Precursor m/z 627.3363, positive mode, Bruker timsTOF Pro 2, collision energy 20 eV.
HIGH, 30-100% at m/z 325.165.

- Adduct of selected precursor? [2M+Na]+
- What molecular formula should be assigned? C16H22N4O2
- The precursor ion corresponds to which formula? C32H44N8NaO4+
- In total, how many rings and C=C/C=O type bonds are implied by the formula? 8
